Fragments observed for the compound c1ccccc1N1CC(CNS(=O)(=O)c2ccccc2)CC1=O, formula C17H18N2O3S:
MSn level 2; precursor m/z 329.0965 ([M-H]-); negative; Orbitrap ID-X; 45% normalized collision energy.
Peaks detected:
> 30 %: 156.0115
5–30 %: 92.0499	141.0008
≤ 5 %: 329.0955
